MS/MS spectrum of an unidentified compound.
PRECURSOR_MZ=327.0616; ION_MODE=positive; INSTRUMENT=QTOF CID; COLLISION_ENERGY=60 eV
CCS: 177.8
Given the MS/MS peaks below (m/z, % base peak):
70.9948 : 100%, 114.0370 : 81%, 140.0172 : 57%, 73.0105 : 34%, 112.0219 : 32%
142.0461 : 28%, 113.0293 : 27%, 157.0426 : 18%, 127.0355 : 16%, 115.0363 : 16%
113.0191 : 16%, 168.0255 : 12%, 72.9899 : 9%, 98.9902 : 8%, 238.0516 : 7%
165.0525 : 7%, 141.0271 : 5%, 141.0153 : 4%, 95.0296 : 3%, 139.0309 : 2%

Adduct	[M+H]+
Neutral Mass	326.0537
Formula	C14H12F2N2O3S
Groups	carboxylic acid; amide; benzene ring; thiazole; aryl fluoride
Smiles	Cc1nc(C)c(C(=O)NC(C(=O)O)c2ccc(F)c(F)c2)s1
